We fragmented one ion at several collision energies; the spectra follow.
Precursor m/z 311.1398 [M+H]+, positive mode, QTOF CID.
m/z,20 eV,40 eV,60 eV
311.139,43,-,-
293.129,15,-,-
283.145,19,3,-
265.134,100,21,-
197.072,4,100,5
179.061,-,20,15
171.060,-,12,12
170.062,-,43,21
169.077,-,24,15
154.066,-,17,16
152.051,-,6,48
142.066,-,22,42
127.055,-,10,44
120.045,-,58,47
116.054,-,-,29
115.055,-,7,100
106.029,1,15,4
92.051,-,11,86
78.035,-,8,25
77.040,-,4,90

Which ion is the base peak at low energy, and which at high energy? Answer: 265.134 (C17H17N2O+) and 115.055 (C9H7+), respectively.
Assigned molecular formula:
C18H18N2O3
What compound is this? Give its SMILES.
O=C(O)c1cc(C(=O)N(CC2CCC2)c2ccccc2)ccn1
What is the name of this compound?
4-[(cyclobutylmethyl)(phenyl)carbamoyl]pyridine-2-carboxylic acid
